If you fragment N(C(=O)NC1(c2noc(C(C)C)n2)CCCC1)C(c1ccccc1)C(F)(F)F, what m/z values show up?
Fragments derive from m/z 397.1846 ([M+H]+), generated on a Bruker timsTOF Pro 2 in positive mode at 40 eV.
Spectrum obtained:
strong (>30%): 179.1183 109.0764 159.0419 84.0813
medium (5-30%): 67.0549 109.0454
weak (<5%): 176.0687 98.0217
CCS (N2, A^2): 189.1
